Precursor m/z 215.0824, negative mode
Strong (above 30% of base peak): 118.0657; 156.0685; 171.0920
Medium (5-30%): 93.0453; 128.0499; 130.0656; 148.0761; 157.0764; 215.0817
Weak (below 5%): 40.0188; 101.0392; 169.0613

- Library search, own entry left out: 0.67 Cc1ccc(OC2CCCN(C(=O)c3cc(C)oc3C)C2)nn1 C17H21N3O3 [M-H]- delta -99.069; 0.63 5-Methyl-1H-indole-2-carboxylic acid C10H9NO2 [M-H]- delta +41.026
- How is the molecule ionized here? [M-H]-
- What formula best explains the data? C12H12N2O2
- Which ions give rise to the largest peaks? 171.0920 C11H11N2-, 157.0764 C10H9N2-, 156.0685 C10H8N2-, 128.0499 C9H6N-, 93.0453 C5H5N2-
- Which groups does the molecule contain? carboxylic acid; benzene ring; pyrazole
- Molecular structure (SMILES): Cc1nn(CC(=O)O)cc1-c1ccccc1
- Instrument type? Orbitrap ID-X
- Which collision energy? 20% (normalized)
